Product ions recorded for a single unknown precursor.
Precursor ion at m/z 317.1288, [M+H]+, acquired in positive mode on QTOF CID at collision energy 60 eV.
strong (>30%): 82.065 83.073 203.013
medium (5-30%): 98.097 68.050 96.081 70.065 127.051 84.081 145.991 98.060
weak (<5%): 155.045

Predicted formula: C12H20N4O4S
Any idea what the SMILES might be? CNCC1CCCN1S(=O)(=O)c1cn(C)c(=O)n(C)c1=O
